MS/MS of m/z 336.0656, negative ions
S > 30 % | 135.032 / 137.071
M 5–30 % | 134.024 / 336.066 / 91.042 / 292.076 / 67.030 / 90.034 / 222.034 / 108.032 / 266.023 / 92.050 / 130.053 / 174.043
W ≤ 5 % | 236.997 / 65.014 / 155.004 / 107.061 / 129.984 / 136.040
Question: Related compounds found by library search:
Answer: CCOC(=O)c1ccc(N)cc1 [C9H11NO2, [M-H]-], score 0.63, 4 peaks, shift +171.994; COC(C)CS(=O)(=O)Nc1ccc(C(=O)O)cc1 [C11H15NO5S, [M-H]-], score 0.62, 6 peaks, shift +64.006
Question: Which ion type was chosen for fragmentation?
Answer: [M-H]-
Question: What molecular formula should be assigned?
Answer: C14H15N3O5S
Question: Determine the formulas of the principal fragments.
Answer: 292.076 C13H14N3O3S-, 222.034 C9H8N3O2S-, 137.071 C7H9N2O-, 135.032 C7H5NO2-, 134.024 C7H4NO2-, 91.042 C6H5N-, 90.034 C6H4N-, 67.030 C3H3N2-
Question: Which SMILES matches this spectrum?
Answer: O=C(O)c1ccc(NS(=O)(=O)c2cnn(C3CCOC3)c2)cc1
Question: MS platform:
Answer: Orbitrap ID-X
Question: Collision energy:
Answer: 45% (normalized)
